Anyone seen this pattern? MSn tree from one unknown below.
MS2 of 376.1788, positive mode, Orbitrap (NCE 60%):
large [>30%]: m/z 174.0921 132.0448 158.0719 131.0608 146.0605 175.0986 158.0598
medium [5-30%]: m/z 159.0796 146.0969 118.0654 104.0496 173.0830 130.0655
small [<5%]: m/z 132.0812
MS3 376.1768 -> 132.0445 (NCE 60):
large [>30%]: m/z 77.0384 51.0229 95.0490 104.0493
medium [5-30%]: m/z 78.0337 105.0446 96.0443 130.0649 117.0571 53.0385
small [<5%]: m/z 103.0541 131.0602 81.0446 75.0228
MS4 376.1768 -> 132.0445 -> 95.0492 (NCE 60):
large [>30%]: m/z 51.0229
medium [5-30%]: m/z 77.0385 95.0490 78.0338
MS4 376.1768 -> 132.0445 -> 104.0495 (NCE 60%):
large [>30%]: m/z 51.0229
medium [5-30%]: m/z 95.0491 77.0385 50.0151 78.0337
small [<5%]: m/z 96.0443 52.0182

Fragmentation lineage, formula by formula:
C21H22N5O2+ -(C13H16N4O)-> C8H6NO+ -(CO)-> C7H6N+
1. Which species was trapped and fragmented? [M+H]+
2. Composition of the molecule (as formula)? C21H21N5O2
3. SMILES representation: O=C(CCC1Cc2ccccc2NC1=O)NCc1ccc(-n2ccnc2)nc1
